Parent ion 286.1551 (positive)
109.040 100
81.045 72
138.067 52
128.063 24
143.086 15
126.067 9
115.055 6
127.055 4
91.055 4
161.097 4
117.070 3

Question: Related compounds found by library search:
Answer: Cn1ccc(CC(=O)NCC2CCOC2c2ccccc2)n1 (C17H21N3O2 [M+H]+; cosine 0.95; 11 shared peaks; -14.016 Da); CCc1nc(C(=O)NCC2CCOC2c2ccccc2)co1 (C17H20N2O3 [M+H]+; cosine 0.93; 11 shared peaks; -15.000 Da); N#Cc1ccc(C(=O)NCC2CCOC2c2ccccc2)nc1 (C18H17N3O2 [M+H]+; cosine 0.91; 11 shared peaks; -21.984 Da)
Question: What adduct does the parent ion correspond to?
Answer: [M+H]+
Question: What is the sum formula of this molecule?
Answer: C16H19N3O2
Question: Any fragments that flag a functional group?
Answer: 91.055 = benzyl/tropylium
Question: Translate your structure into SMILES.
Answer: c1cc(CC(=O)NCC2CCOC2c2ccccc2)[nH]n1
Question: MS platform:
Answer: Bruker timsTOF Pro 2
Question: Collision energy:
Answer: 20/40/60 eV combined
Question: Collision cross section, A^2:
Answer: 168.2
